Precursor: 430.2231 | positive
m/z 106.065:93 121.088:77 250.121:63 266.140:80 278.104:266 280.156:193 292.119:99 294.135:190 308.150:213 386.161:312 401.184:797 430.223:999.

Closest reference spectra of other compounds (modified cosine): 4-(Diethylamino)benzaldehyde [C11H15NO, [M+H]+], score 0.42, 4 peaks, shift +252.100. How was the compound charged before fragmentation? [M+H]+. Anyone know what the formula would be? C25H27N5O2. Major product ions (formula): 401.184 C23H23N5O2+, 386.161 C22H20N5O2+, 308.150 C17H18N5O+, 294.135 C16H16N5O+, 292.119 C16H14N5O+, 280.156 C16H18N5+, 266.140 C15H16N5+, 106.065 C7H8N+. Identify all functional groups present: amide, aniline nitrogen, benzene ring. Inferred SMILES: CCN(CC)c1ccc(-n2nc3cc(C)c(NC(=O)COc4ccccc4)cc3n2)cc1. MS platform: Orbitrap ID-X, MSn scans merged into one pseudo-MS2. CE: stepped or merged NCE 20/40/45/60.
